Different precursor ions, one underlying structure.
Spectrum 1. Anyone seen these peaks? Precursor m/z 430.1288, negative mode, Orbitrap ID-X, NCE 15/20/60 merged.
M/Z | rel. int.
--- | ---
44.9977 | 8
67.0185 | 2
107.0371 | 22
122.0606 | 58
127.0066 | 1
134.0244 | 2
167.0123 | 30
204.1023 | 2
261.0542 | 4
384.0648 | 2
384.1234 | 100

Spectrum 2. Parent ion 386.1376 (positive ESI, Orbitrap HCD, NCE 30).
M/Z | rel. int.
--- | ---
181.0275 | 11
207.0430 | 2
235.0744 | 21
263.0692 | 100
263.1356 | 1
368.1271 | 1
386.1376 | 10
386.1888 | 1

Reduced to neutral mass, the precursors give 385.1306 from 430.1288 as [M+HCOO]-; 385.1303 from 386.1376 as [M+H]+.
{"formula": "C19H20ClN5O2", "fragments": "from the [M+H]+ precursor, 263.0692 C12H12ClN4O+, 235.0744 C11H12ClN4+, 181.0275 C7H6ClN4+", "smiles": "O=C(Nc1cccc(OC)c1)C1CCN(c2nnc3c(Cl)cccn23)CC1", "name": "1-{8-CHLORO-[1,2,4]TRIAZOLO[4,3-A]PYRIDIN-3-YL}-N-(3-METHOXYPHENYL)PIPERIDINE-4-CARBOXAMIDE"}
